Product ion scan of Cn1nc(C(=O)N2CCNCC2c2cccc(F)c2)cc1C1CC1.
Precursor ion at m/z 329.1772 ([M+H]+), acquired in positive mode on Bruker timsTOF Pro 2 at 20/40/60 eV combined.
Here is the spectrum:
large (30-100%): 192.1140 149.0719 329.1781 | medium (5-30%): 312.1511 80.0505 | small (0-5%): 94.0663 164.0848 207.0929 311.1666 109.0452 81.0459 123.0923
